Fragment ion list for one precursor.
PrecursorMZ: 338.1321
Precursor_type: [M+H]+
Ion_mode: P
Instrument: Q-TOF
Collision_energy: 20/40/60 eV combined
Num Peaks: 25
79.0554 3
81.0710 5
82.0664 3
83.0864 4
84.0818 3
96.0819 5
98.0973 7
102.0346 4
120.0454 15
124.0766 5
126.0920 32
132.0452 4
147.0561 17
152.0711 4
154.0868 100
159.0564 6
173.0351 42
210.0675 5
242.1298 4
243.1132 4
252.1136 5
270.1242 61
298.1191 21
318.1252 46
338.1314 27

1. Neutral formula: C16H17F2N3O3
2. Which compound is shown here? 3-({3-[2-(difluoromethoxy)phenyl]-1,2,4-oxadiazol-5-yl}methyl)azepan-2-one
3. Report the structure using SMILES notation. O=C1NCCCCC1Cc1nc(-c2ccccc2OC(F)F)no1
